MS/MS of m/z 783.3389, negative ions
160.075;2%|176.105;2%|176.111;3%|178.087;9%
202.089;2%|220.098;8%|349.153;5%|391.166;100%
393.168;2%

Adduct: [2M-H]-
Neutral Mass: 392.1736
Formula: C23H24N2O4
Precursor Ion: C46H47N4O8-
Smiles: CC(=O)N1C=Cc2ccccc2C1CC(=O)NC(CCC(=O)O)c1ccccc1
Instrument: Bruker timsTOF Pro 2
Collision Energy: stepped 20/40/60 eV
Ccs: 270.1
